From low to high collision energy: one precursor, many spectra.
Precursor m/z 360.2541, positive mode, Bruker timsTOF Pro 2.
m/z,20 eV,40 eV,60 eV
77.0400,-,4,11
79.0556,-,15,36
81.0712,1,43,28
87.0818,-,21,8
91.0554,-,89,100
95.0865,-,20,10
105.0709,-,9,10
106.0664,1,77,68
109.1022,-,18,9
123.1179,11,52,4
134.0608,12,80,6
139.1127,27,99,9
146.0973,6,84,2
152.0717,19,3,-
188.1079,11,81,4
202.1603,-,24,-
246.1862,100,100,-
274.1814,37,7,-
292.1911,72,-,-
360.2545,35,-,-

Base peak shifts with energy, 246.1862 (C16H24NO+) first, then 91.0554 (C7H7+) at the top of the ramp.
{"adduct": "[M+H]+", "formula": "C22H33NO3", "smiles": "CC(C)(C)C1CC(NC(=O)C(OC2CCCC2)c2ccccc2)CCO1"}
